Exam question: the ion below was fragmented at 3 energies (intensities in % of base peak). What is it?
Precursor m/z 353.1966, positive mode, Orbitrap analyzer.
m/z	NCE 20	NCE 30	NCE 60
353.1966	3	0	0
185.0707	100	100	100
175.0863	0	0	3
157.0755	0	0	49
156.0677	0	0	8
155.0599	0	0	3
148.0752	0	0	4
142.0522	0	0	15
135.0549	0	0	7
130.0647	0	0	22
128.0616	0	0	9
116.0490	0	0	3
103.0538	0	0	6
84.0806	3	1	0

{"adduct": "[M+H]+", "fragments": "185.0707 C11H9N2O+, 157.0755 C10H9N2+, 142.0522 C9H6N2+, 130.0647 C9H8N+", "formula": "C20H24N4O2", "smiles": "Cc1cnn(-c2ccc(C(=O)N3CCC(NC(=O)C4CC4)CC3)cc2)c1", "name": "N-{1-[4-(4-methyl-1H-pyrazol-1-yl)benzoyl]piperidin-4-yl}cyclopropanecarboxamide"}
